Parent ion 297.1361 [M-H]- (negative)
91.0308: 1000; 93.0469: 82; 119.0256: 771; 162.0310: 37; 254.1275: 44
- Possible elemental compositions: C13H27FO2S2 (-0.9 ppm), C16H18N4O2 (+1.3 ppm), C11H19ClN8 (+4.2 ppm); 28 CHNOPSFCl formulas within 10 ppm
- Elemental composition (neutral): C16H18N4O2
- Top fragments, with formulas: 254.1275 C15H16N3O-, 162.0310 C7H4N3O2-, 119.0256 C6H3N2O-, 93.0469 C5H5N2-, 91.0308 C5H3N2-
- Assigned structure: Cc1ccc(CN(C)C(=O)Nc2cccc(C(N)=O)n2)cc1
- Instrument: Bruker timsTOF Pro 2
- Collision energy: 40 eV
- CCS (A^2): 178.7
